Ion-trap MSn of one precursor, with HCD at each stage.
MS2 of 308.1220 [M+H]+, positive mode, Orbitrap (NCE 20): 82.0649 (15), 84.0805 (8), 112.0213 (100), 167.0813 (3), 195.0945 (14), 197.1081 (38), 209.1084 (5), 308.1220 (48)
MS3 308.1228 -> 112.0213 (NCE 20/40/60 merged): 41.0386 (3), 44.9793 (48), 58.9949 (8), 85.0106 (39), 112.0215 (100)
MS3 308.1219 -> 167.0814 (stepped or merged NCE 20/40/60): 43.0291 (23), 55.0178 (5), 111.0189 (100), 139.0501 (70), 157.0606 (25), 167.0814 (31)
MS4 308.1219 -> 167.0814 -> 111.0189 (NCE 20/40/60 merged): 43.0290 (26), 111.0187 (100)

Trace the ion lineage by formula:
C15H19FN3OS+ -(C10H13FN2O)-> C5H6NS+
formula: C15H18FN3OS
smiles: Cc1ncsc1CN1CCC(COc2ccc(F)cn2)C1
name: 5-fluoro-2-({1-[(4-methyl-1,3-thiazol-5-yl)methyl]pyrrolidin-3-yl}methoxy)pyridine
